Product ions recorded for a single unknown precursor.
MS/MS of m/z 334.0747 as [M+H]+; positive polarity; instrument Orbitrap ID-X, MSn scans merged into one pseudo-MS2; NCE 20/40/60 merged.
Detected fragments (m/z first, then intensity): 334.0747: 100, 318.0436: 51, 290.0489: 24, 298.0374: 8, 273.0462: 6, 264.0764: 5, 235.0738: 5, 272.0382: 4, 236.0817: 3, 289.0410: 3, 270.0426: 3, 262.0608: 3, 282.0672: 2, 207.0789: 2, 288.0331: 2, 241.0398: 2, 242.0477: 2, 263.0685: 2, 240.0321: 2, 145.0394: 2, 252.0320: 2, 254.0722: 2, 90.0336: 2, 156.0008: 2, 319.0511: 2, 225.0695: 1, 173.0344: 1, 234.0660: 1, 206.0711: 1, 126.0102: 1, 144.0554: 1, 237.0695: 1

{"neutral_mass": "333.0680", "precursor_ion": "C16H14ClFN3O2+", "fragments": "318.0436 C15H10ClFN3O2+, 298.0374 C15H9ClN3O2+, 290.0489 C14H10ClFN3O+, 270.0426 C14H9ClN3O+, 264.0764 C15H10N3O2+", "formula": "C16H13ClFN3O2", "rdbe": "11", "class": "Diazanaphthalenes / Benzodiazines", "groups": "methoxy, aniline nitrogen, benzene ring, pyrimidine, aryl fluoride, aryl chloride", "smiles": "COc1cc2ncnc(Nc3ccc(Cl)cc3F)c2cc1OC"}
